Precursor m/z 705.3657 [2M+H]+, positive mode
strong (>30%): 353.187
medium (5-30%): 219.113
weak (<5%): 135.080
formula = C21H24N2O3
smiles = COc1ccccc1C(C)N(C)C(=O)c1cccc(N2CCCC2=O)c1
instrument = Bruker timsTOF Pro 2
collision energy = 20 eV
ccs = 262.6
